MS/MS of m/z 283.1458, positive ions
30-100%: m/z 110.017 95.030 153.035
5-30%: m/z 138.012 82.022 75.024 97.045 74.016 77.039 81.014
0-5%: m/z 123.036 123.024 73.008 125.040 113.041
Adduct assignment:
[M+H]+
What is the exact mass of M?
282.1380
Empirical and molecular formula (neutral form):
C14H19FN2O3
Fragmentation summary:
153.035 C8H6FO2+; 138.012 C7H3FO2+; 110.017 C6H3FO+; 97.045 C6H6F+; 95.030 C6H4F+; 82.022 C5H3F+; 81.014 C5H2F+
Canonical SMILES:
COc1ccc(F)cc1C(=O)NCC1CN(C)CCO1
Instrument:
Bruker timsTOF Pro 2
Which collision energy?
60 eV
Collision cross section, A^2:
171.1
